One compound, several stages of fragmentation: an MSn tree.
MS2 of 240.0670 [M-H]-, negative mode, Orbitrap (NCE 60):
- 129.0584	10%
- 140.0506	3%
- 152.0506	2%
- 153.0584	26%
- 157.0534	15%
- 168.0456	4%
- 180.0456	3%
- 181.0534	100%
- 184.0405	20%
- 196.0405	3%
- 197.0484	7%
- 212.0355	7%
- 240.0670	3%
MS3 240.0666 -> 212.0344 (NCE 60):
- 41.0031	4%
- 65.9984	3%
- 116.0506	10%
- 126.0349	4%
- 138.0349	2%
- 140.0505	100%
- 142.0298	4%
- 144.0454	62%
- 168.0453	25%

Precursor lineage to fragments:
C14H10NO3- -(C2H4)-> C12H6NO3-
1. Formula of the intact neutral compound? C14H11NO3
2. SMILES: COC(=O)c1cc(O)c2[nH]c3ccccc3c2c1
3. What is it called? Clausine E
